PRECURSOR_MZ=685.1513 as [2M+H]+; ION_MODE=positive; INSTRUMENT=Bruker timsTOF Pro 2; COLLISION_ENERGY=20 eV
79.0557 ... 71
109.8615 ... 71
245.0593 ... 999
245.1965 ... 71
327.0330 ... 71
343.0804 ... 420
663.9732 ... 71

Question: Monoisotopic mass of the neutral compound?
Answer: 342.0708
Question: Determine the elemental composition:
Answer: C14H18N2O4S2
Question: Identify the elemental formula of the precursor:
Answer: C28H37N4O8S4+
Question: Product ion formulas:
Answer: 245.0593 C9H13N2O4S+
Question: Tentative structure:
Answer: c1(C)ccsc1CN(C)C(=O)c1ccc(CNS(C)(=O)=O)o1
